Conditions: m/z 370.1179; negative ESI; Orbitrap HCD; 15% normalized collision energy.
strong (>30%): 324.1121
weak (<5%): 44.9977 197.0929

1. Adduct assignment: [M+HCOO]-
2. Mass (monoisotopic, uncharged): 325.1193
3. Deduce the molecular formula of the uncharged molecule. C15H20ClN3O3
4. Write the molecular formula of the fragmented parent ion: C16H21ClN3O5-
5. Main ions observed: 324.1121 C15H19ClN3O3-
6. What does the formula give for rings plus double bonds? 7
7. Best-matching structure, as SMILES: CC(C(=O)Nc1ccccc1Cl)N1CCC(O)(C(N)=O)CC1
